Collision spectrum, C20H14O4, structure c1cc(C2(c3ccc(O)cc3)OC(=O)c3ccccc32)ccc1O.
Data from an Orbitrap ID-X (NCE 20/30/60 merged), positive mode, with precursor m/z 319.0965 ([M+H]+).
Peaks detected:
- intense: 225.0545 [C14H9O3+], 319.0958 [C20H15O4+]
- moderate: 105.0334 [C7H5O+], 141.0698, 169.0648 [C12H9O+], 197.0596 [C13H9O2+]
- faint: 95.0490 [C6H7O+], 115.0542, 121.0285 [C7H5O2+], 151.0542 [C12H7+], 152.0620 [C12H8+], 153.0698 [C12H9+]
